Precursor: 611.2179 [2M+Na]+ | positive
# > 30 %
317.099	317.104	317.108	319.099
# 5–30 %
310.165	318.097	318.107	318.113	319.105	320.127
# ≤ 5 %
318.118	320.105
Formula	C15H19ClN2O2
Precursor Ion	C30H38Cl2N4NaO4+
Instrument	Bruker timsTOF Pro 2
Collision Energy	40 eV
Ccs	247.2
